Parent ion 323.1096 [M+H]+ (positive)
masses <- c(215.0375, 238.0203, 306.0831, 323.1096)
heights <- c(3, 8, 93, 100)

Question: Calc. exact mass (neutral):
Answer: 322.1019
Question: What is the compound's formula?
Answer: C15H19ClN4S
Question: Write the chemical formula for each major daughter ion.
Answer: 306.0831 C15H17ClN3S+; 238.0203 C10H9ClN3S+
Question: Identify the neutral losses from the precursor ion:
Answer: H3N (ammonia) to 306.0831
Question: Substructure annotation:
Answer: primary amine; piperidine; thiophene; aryl chloride
Question: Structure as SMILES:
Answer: CC(N)C1CCCN(c2ccc(-c3ccc(Cl)s3)nn2)C1
Question: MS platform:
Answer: Orbitrap ID-X
Question: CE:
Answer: 20% (normalized)
